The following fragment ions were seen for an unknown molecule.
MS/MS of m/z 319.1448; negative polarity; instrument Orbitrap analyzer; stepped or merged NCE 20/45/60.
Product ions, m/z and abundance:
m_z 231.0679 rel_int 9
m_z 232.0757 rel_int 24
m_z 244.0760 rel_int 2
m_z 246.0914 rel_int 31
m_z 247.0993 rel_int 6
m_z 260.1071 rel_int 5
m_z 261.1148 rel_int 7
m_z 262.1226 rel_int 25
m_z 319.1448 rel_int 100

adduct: [M-H]-
formula: C20H20N2O2
smiles: COc1cccc(-c2[nH]c3ccccc3c2C2CCC(=O)N2C)c1
